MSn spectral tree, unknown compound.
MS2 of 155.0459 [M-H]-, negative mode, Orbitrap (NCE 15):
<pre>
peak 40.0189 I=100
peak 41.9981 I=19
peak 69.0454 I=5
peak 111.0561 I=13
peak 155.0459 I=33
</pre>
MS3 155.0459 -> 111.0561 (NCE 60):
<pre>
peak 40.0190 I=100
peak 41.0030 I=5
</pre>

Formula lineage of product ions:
C6H7N2O3- -(CO2)-> C5H7N2O-
Candidate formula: C6H8N2O3. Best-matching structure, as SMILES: CCn1[nH]c(C(=O)O)cc1=O.
